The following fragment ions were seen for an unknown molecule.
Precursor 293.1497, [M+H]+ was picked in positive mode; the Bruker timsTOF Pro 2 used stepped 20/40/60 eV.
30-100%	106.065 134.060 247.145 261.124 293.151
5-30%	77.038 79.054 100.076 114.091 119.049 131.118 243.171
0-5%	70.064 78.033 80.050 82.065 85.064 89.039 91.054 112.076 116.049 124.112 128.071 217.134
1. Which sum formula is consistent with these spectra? C15H20N2O4
2. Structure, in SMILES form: COCC1(C(=O)O)CCCN1Cc1cccc(C(N)=O)c1
3. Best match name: 1-[(3-carbamoylphenyl)methyl]-2-(methoxymethyl)pyrrolidine-2-carboxylic acid
